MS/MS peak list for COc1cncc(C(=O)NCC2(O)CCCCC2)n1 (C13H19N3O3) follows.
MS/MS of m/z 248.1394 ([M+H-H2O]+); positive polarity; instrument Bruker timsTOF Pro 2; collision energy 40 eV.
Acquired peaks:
ms2:
  109.0401: 100  # C5H5N2O+
  95.0859: 54  # C7H11+
  137.0351: 10  # C6H5N2O2+
  154.0624: 7  # C6H8N3O2+
  93.0703: 5  # C7H9+
  79.0293: 4  # C4H3N2+
  77.0393: 3
  79.0551: 3  # C6H7+
CCS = 156.2
